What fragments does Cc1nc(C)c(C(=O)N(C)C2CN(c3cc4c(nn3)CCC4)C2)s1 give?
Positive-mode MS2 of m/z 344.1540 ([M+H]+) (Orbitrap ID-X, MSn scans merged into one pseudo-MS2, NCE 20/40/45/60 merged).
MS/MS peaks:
> 44.9793;6
> 65.0384;5
> 70.9948;13
> 92.0493;8
> 112.0213;10
> 119.0602;6
> 133.0759;3
> 140.0162;8
> 146.0711;7
> 148.0867;2
> 153.0479;2
> 174.1025;100
> 344.1538;52
